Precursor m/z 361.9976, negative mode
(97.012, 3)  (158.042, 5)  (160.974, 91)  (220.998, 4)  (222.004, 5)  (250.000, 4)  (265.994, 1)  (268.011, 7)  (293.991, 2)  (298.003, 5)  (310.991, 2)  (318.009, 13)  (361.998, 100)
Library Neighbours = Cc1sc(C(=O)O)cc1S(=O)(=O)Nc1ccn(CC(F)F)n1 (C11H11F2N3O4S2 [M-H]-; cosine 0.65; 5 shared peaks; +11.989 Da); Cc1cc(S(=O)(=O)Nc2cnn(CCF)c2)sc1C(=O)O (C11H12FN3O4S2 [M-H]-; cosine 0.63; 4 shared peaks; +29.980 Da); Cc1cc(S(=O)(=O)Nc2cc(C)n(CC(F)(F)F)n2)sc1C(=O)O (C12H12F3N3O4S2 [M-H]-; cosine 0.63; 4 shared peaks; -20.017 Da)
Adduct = [M-H]-
Formula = C13H11F2NO5S2
Fragments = 318.009 C12H10F2NO3S2-, 268.011 C11H10NO3S2-, 222.004 C7H6F2NO3S-, 160.974 C5H5O2S2-, 158.042 C7H6F2NO-
Neutral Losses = CO2 (carbon dioxide) to 318.009
Groups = carboxylic acid, aniline nitrogen, sulfonamide, benzene ring, thiophene
Smiles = Cc1ccc(S(=O)(=O)Nc2ccc(OC(F)F)c(C(=O)O)c2)s1
Name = 2-(difluoromethoxy)-5-(5-methylthiophene-2-sulfonamido)benzoic acid
Instrument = Bruker timsTOF Pro 2
Collision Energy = 20 eV
Ccs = 173.6
